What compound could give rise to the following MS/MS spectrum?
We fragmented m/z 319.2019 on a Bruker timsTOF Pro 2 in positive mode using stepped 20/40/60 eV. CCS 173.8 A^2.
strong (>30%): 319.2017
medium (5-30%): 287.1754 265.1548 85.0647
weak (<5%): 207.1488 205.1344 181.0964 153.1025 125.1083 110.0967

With [M+H-CH3OH]+ as the ion type, we get M = 319.2019 + 31.0189 = 350.2208.
10 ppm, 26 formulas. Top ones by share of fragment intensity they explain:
C19H30N2O4 +0.8 ppm, 100%
C12H30N8O2S -1.2 ppm, 100%
C12H27FN8O3 +5.2 ppm, 100%
Tie-break: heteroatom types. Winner C19H30N2O4 (+0.8 ppm, RDBE 6); runner-up C12H30N8O2S needs more element kinds.
So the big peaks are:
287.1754 C17H23N2O2+, loss of methanol (CH4O)
265.1548 C14H21N2O3+, loss of C4H6
205.1344 C12H17N2O+, loss of C6H10O2
153.1025 C8H13N2O+, loss of C10H14O2
85.0647 C5H9O+, loss of C13H18N2O2
Assigned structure COC(C(=O)N1CC2CCCN(C(=O)C(OC)C3CC3)C2C1)C1CC1; molecular formula C19H30N2O4.
